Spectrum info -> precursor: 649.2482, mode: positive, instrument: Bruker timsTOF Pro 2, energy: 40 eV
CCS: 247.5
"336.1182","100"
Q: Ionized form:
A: [2M+Na]+
Q: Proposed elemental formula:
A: C16H18F3NO2
